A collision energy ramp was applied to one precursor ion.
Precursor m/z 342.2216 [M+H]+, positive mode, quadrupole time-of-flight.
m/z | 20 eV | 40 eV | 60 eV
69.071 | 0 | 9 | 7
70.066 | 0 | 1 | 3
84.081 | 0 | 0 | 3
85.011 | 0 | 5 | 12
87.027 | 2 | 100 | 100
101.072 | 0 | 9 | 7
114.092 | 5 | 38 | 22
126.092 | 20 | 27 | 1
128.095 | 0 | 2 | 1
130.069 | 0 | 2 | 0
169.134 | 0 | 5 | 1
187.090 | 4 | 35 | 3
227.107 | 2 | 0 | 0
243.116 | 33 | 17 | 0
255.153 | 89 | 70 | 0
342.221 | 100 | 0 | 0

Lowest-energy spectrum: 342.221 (C17H32N3O2S+) on top. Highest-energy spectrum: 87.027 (C4H7S+) on top.
{"fragments": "255.153 C13H23N2OS+, 243.116 C11H19N2O2S+, 187.090 C8H15N2OS+, 126.092 C7H12NO+, 114.092 C6H12NO+, 87.027 C4H7S+, 85.011 C4H5S+", "formula": "C17H31N3O2S", "smiles": "O1CCN(CCN(C(=O)N(C)C2CCCC2)C2CCSC2)CC1"}
